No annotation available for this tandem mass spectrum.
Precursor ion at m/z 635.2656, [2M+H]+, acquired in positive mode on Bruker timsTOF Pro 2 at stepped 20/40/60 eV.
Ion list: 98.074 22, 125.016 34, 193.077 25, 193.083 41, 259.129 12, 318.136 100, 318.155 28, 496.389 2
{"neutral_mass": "317.1295", "precursor_ion": "C34H41Cl2N6O2+", "fragments": "318.136 C17H21ClN3O+, 125.016 C7H6Cl+", "diagnostic_ions": "125.016 = chlorobenzyl", "formula": "C17H20ClN3O", "rdbe": "9", "groups": "amide; benzene ring; imidazole; aryl chloride", "smiles": "c1c(Cl)cccc1C1(C(=O)NCc2ncc[nH]2)CCCCC1"}
